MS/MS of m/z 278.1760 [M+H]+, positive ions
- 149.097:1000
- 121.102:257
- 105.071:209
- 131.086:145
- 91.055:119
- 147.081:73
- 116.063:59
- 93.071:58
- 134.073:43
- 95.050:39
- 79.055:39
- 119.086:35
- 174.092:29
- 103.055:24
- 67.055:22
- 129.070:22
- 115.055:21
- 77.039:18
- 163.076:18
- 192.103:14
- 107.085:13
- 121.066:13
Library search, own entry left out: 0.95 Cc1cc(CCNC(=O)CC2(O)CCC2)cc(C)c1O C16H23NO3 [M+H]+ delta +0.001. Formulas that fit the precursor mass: C16H23NO3 (+3.4 ppm), C11H24ClN5O (+6.4 ppm), C10H24N5O2P (+7.1 ppm), C13H27NO3S (-8.8 ppm), C11H21F2N5O (-9.7 ppm); 10 CHNOPSFCl formulas within 10 ppm. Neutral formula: C16H23NO3. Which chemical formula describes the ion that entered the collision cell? C16H24NO3+. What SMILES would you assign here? Cc1cc(CCNC(=O)C2(O)CCCC2)cc(C)c1O. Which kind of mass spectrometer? Bruker timsTOF Pro 2. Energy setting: 40 eV. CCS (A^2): 165.5.
